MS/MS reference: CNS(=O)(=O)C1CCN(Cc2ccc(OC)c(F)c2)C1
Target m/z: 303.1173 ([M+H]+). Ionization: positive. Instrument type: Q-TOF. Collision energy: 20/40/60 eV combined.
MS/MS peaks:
BEGIN PEAKS
mz: 77.0386, int: 9 (C6H5+)
mz: 96.0369, int: 5 (C6H5F+)
mz: 105.0337, int: 5 (C7H5O+)
mz: 109.0450, int: 2 (C7H6F+)
mz: 124.0322, int: 2 (C7H5FO+)
mz: 139.0559, int: 100 (C8H8FO+)
mz: 303.1180, int: 3 (C13H20FN2O3S+)
END PEAKS
Collision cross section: 166.6
